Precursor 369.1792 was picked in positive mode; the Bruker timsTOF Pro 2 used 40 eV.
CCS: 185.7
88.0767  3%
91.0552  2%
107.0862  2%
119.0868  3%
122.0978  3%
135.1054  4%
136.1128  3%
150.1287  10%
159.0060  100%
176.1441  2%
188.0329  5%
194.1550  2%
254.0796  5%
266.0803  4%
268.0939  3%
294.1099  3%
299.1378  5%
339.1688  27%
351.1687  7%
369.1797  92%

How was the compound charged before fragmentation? [M+H]+
Empirical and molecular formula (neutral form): C19H23F3N2O2
What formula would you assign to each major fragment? 351.1687 C19H22F3N2O+, 339.1688 C18H22F3N2O+, 299.1378 C15H18F3N2O+, 188.0329 C8H5F3NO+, 159.0060 C7H2F3O+
Determine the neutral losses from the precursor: H2O (water) to 351.1687, CH2O (formaldehyde) to 339.1688
Can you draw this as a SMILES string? CCN1CC2(CCN(C(=O)c3ccc(F)c(F)c3F)CC2)C2COCC21
